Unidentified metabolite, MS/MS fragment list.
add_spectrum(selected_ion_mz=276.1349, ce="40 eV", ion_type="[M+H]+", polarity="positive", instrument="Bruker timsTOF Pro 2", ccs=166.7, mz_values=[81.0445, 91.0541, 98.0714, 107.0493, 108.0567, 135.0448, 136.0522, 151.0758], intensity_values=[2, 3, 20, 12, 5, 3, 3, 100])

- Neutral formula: C14H17N3O3
- Connectivity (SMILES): COc1ccc(CC(=O)Nc2ccn(C)n2)cc1OC
